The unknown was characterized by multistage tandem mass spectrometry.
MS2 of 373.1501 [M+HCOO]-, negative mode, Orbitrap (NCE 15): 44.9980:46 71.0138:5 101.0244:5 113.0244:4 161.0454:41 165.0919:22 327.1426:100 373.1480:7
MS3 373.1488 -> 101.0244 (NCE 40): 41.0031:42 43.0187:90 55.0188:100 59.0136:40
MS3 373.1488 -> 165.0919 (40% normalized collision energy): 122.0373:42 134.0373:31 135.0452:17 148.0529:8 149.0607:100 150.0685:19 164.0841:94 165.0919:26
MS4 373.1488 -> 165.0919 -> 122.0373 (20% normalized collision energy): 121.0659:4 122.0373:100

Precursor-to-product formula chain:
C17H25O9- -(C13H20O6)-> C4H5O3-
C17H25O9- -(C7H12O7)-> C10H13O2- -(C3H7)-> C7H6O2-
{"formula": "C16H24O7", "np_class": "Terpenoids / Monoterpenoids", "name": "Zataroside B", "smiles": "Cc1cc(O)c(C(C)C)cc1OC1OC(CO)C(O)C(O)C1O", "reported_from": "Origanum vulgare, Origanum syriacum"}
